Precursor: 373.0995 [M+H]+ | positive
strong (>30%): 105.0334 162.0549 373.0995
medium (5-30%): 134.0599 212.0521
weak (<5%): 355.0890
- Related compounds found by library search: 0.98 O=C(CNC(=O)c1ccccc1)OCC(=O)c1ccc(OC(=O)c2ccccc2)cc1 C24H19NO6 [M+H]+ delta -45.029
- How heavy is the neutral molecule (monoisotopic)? 372.0922
- Neutral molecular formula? C19H14F2N2O4
- Determine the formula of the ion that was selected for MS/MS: C19H15F2N2O4+
- Annotated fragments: 355.0890 C19H13F2N2O3+; 212.0521 C10H8F2NO2+; 162.0549 C9H8NO2+; 134.0599 C8H8NO+; 105.0334 C7H5O+
- Which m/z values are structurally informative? 105.0334 = benzoyl
- Structure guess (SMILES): O=C(CNC(=O)c1ccccc1)OCc1cc(-c2ccc(F)cc2F)on1
- Instrument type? Orbitrap ID-X
- CE: 15% (normalized)
